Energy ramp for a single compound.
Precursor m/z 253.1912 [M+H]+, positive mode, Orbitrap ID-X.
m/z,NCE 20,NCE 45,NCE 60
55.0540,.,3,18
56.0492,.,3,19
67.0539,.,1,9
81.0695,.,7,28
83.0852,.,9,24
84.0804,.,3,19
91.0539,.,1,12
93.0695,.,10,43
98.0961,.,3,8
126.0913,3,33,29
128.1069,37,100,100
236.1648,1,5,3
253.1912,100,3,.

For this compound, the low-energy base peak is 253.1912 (C14H25N2O2+) and the high-energy base peak is 128.1069 (C7H14NO+).
{"fragments": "128.1069 C7H14NO+; 126.0913 C7H12NO+; 93.0695 C7H9+; 91.0539 C7H7+; 84.0804 C5H10N+; 83.0852 C6H11+; 81.0695 C6H9+; 56.0492 C3H6N+", "formula": "C14H24N2O2", "smiles": "NC1CCCC(C(=O)N2C3CCC2CC(O)C3)C1"}
